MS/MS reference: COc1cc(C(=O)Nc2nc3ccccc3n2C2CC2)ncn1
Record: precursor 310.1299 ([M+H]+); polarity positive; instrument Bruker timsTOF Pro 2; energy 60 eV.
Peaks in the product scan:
Peak m/z | abundance | ion
--- | --- | ---
70.0289 | 0.08 | 
104.0372 | 0.06 | 
105.0452 | 0.06 | 
117.0451 | 0.07 | C7H5N2+
131.0492 | 0.24 | 
132.0567 | 0.23 | C7H6N3+
144.0562 | 0.06 | C8H6N3+
159.0435 | 0.88 | 
160.0511 | 1.00 | C8H6N3O+
172.0515 | 0.42 | C9H6N3O+
172.0879 | 0.06 | C10H10N3+
200.0827 | 0.15 | C11H10N3O+
